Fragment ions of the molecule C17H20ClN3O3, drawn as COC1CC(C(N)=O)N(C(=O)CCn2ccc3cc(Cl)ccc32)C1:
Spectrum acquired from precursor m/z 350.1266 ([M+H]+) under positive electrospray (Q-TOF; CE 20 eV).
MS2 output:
Intense [>30%]: m/z 305.1058 [C16H18ClN2O2+]
Moderate [5-30%]: m/z 100.0760 [C5H10NO+]	273.0796 [C15H14ClN2O+]
Faint [<5%]: m/z 350.1270 [C17H21ClN3O3+]	164.0268 [C9H7ClN+]
